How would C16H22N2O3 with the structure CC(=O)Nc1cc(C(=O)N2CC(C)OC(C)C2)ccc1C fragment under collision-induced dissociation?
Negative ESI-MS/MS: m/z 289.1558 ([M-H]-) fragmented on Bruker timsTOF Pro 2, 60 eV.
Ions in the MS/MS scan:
strong (>30%): 105.0586 106.0676 150.0558
medium (5-30%): 96.0447 131.0382 148.0763 159.0548 174.0569 185.0720 189.1026 271.1450
weak (<5%): 134.0597
